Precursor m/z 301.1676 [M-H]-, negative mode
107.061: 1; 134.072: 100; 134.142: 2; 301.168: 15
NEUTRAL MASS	302.1743
FORMULA	C16H22N4O2
SMILES	O=C(Nc1cnc(C2CC2)nc1)NC1CCOC(C2CC2)C1
INSTRUMENT	Bruker timsTOF Pro 2
COLLISION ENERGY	20 eV
CCS	185.2
